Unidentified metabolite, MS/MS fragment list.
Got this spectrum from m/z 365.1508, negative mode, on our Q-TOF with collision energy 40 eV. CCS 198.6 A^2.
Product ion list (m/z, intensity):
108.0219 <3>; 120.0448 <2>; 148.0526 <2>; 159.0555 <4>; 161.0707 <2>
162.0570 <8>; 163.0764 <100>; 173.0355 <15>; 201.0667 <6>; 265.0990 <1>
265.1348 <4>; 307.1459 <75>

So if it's [M-H]-, the molecule itself is 365.1508 + 1.0073 = 366.1581 Da.
My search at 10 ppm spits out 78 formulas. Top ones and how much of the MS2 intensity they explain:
C21H22N2O4 +0.3 ppm, 100%
C14H22N8O2S -1.5 ppm, 100%
C16H23ClN6O2 +2.7 ppm, 99%
C15H23N6O3P +3.1 ppm, 100%
C14H19FN8O3 +4.5 ppm, 100%
Equal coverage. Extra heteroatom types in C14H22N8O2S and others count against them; C21H22N2O4 stands (+0.3 ppm, RDBE 12).
Identify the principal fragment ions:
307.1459 C19H19N2O2-, loss of C2H2O2
265.1348 C17H17N2O-, loss of C4H4O3
201.0667 C11H9N2O2-, loss of C10H12O2
173.0355 C9H5N2O2-, loss of C12H16O2
163.0764 C10H11O2-, loss of C11H10N2O2
162.0570 C9H8NO2-, loss of C12H13NO2
159.0555 C9H7N2O-, loss of C12H14O3
Annotated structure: 2-[(2,2-dimethyl-2,3-dihydro-1-benzofuran-7-yl)oxy]-N-(2-oxo-1,2,3,4-tetrahydroquinolin-7-yl)acetamide (C21H22N2O4), CC1(C)Cc2cccc(OCC(=O)Nc3ccc4c(c3)NC(=O)CC4)c2O1
